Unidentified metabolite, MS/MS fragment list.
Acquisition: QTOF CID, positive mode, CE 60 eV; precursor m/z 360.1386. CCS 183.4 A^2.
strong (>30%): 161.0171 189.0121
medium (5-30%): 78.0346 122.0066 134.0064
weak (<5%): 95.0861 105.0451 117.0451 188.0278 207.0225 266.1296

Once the [M+H]+ adduct is accounted for, M = 360.1386 - 1.0073 = 359.1313 Da.
Formula: C18H21N3O3S, +2.7 ppm, RDBE 10 (one of 79 candidates at 10 ppm).
Assigned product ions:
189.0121 C9H5N2OS+, loss of C9H17NO2
161.0171 C8H5N2S+, loss of C10H17NO3
95.0861 C7H11+, loss of C11H11N3O3S
78.0346 C5H4N+, loss of C13H18N2O3S
Here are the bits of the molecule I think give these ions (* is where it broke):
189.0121 *C(=O)c1csc(-c2ccccn2)n1
161.0171 *c1csc(-c2ccccn2)n1
95.0861 *C1(*)CCC(C)CC1
78.0346 *c1ccccn1
Final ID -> COC(=O)C1(NC(=O)c2csc(-c3ccccn3)n2)CCC(C)CC1 | C18H21N3O3S
Can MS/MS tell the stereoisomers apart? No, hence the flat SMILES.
